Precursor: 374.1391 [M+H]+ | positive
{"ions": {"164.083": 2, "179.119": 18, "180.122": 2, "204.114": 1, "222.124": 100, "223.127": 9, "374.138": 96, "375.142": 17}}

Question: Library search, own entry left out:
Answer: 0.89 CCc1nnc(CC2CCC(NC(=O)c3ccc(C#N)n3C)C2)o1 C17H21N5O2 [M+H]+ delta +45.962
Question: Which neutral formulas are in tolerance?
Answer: C18H20ClN5O2 (+3.4 ppm), C12H27N3O6S2 (-6.2 ppm), C11H22F6N3O2P (-9.5 ppm); 94 CHNOPSFCl formulas within 10 ppm
Question: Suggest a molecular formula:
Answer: C18H20ClN5O2
Question: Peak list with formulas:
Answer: 179.119 C10H15N2O+
Question: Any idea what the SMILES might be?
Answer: N(c1nc(-c2cccc(Cl)c2)no1)C1CCCOC1c1nccn1CC
Question: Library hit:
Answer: 3-(3-chlorophenyl)-N-[(2S,3S)-2-(1-ethyl-1H-imidazol-2-yl)oxan-3-yl]-1,2,4-oxadiazol-5-amine
Question: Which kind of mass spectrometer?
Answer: Bruker timsTOF Pro 2
Question: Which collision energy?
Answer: 20 eV
Question: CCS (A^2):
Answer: 188.4
